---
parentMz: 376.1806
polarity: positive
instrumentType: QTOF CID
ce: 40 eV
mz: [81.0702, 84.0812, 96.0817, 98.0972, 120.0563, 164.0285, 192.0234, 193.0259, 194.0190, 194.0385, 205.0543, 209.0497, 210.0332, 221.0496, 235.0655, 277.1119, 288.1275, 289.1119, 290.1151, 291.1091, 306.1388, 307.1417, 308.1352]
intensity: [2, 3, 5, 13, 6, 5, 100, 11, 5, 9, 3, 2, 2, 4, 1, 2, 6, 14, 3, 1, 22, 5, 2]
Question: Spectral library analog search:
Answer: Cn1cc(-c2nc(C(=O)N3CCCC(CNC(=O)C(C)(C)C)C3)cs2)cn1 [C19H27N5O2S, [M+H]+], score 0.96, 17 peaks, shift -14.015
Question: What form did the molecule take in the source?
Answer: [M+H]+
Question: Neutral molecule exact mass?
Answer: 375.1729
Question: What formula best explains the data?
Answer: C18H25N5O2S
Question: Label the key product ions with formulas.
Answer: 306.1388 C14H20N5OS+, 289.1119 C14H17N4OS+, 288.1275 C14H18N5S+, 194.0385 C8H8N3OS+, 192.0234 C8H6N3OS+, 164.0285 C7H6N3S+, 98.0972 C6H12N+, 96.0817 C6H10N+
Question: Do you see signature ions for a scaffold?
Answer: 84.0812 = tetrahydropyridinium (piperidine type)
Question: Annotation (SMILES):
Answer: CC(C)C(=O)NCC1CCCN(C(=O)c2csc(-c3cnn(C)c3)n2)C1
